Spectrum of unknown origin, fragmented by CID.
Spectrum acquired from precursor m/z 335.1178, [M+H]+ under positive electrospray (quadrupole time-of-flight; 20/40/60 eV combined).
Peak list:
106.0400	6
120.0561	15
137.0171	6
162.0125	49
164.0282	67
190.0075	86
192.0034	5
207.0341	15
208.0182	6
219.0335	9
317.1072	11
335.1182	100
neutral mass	334.1100
fragments	317.1072 C15H17N4O2S+; 207.0341 C8H7N4OS+; 190.0075 C8H4N3OS+; 164.0282 C7H6N3S+; 162.0125 C7H4N3S+
formula	C15H18N4O3S
smiles	O=C(NCC(O)C1CCOCC1)c1cnc(-c2ncccn2)s1
name	N-[2-hydroxy-2-(oxan-4-yl)ethyl]-2-(pyrimidin-2-yl)-1,3-thiazole-5-carboxamide
